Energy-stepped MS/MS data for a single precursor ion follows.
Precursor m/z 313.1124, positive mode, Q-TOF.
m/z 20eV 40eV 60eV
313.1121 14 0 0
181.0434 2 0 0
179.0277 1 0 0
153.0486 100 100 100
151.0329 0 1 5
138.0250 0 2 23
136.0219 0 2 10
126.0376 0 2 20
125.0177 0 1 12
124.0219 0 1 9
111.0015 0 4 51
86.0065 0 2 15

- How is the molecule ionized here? [M+H]+
- Identify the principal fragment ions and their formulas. 153.0486 C7H9N2S+; 138.0250 C6H6N2S+; 136.0219 C7H6NS+; 126.0376 C6H8NS+; 125.0177 C5H5N2S+; 111.0015 C4H3N2S+; 86.0065 C3H4NS+
- MolecularFormula: C16H16N4OS
- Top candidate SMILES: Cc1cccc(-c2noc(C3CCCN3c3nccs3)n2)c1
